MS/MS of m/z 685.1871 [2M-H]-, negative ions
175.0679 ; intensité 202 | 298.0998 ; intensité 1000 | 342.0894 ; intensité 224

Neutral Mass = 343.0968
Formula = C17H14FN3O4
Fragments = 342.0894 C17H13FN3O4-, 298.0998 C16H13FN3O2-, 175.0679 C10H8FN2-
Smiles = Cc1c(C(=O)NCc2ccc(C(=O)O)o2)cnn1-c1ccc(F)cc1
Instrument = Bruker timsTOF Pro 2
Collision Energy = 40 eV
Ccs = 248.1
